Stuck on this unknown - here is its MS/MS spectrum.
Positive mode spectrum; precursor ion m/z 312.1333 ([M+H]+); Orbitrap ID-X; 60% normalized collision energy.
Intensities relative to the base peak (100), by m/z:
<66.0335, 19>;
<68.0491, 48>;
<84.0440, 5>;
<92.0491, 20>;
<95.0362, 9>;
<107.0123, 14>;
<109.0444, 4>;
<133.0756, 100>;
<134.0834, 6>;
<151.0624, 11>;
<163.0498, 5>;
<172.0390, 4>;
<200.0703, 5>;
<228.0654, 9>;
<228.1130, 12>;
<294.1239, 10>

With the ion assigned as [M+H]+, the free molecule has mass 312.1333 - 1.0073 = 311.1260.
Of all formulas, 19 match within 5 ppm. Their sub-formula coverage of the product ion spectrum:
C11H18N7O2P +0.2 ppm, 92%
C12H18ClN7O -0.4 ppm, 83%
C10H14FN9O2 +1.8 ppm, 89%
C17H17N3O3 -3.1 ppm, 95%
C15H16F3N3O +4.7 ppm, 79%
Top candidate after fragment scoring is C17H17N3O3 at -3.1 ppm with RDBE 11.
Peak-by-peak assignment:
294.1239 C17H16N3O2+, loss of water (H2O)
228.1130 C13H14N3O+, loss of C4H4O2
151.0624 C8H9NO2+, loss of C9H9N2O
134.0834 C8H10N2+, loss of C9H8NO3
133.0756 C8H9N2+, loss of C9H9NO3
107.0123 C6H3O2+, loss of C11H15N3O
95.0362 C5H5NO+, loss of C12H13N2O2
92.0491 C6H6N+, loss of C11H12N2O3
Conclusion: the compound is Cc1cc(C(=O)Nc2ccc3c(c2)OCCO3)nc(C2CC2)n1, formula C17H17N3O3.
